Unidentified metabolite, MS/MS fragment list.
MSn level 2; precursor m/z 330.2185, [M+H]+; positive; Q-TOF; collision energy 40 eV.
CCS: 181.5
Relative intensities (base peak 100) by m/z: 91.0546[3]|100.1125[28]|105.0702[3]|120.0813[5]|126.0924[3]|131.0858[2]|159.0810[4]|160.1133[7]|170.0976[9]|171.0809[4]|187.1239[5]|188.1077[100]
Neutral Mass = 329.2103
Precursor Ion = C19H28N3O2+
Fragments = 188.1077 C12H14NO+, 170.0976 C12H12N+, 160.1133 C11H14N+, 120.0813 C8H10N+, 100.1125 C6H14N+
Diagnostic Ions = 91.0546 = benzyl/tropylium
Formula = C19H27N3O2
Rdbe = 8
Groups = lactam; urea; benzene ring; piperidine
Smiles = CC1CCCN(C(=O)NC(CN2CCCC2=O)c2ccccc2)C1
